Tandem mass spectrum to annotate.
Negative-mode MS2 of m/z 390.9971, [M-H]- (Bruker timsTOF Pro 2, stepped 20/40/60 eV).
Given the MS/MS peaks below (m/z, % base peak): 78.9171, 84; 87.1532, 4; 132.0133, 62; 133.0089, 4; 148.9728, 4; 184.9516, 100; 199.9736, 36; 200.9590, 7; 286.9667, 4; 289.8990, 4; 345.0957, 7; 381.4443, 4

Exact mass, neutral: 392.0042
Major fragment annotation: 133.0089 C3H5N2O2S-, 132.0133 C4H6NO2S-
Looking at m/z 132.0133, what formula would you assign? C4H6NO2S-
Loss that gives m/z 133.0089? C10H11BrO3
Proposed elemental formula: C13H17BrN2O5S
Compound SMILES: c1(OC)ccc(NC(=O)NC2CS(=O)(=O)CC2OC)c(Br)c1
